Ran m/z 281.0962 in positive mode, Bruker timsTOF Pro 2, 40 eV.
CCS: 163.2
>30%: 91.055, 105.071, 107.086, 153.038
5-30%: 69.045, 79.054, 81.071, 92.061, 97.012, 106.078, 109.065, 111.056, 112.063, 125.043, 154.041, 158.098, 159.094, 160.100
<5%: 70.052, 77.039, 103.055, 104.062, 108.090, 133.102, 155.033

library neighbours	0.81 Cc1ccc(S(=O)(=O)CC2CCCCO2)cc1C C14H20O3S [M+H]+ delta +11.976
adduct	[M+H]+
candidate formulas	C13H16N2O3S (+2.7 ppm), C14H9FN6 (+5.9 ppm), C9H16N2O8 (-6.2 ppm), C13H16F4S (-7.0 ppm), C8H16F4N2O2S (+7.4 ppm); 34 CHNOPSFCl formulas within 10 ppm
formula	C13H16N2O3S
fragments	153.038 C8H9OS+, 107.086 C8H11+, 91.055 C7H7+
diagnostic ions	77.039 = phenyl
name	3-[1-(3,4-dimethylbenzenesulfonyl)ethyl]-5-methyl-1,2,4-oxadiazole
smiles	Cc1nc(C(C)S(=O)(=O)c2ccc(C)c(C)c2)no1
